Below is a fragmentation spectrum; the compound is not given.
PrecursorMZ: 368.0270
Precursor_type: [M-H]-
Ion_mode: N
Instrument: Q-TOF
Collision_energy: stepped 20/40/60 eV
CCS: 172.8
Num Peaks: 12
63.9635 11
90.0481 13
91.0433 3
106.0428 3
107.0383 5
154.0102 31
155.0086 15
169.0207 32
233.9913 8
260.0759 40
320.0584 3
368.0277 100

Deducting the [M-H]- adduct from the precursor gives 368.0270 + 1.0073 = 369.0343 Da.
Formula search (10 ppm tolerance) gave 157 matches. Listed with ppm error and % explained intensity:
C13H9F2N5O4S -0.1 ppm, 92%
C15H15NO6S2 +0.5 ppm, 92%
C14H13FN3O4PS -1.5 ppm, 92%
Coverage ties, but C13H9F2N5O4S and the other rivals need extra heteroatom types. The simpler C15H15NO6S2 is right (+0.5 ppm; RDBE 9).
So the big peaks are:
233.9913 C7H8NO4S2-, loss of C8H6O2
169.0207 C7H7NO2S-, loss of C8H7O4S
154.0102 C7H6O2S-, loss of C8H8NO4S
90.0481 C7H6-, loss of C8H8NO6S2
63.9635 O2S-, loss of C15H14NO4S
ID: CS(=O)(=O)c1ccc(S(=O)(=O)NCc2ccc(C(=O)O)cc2)cc1  FORMULA: C15H15NO6S2
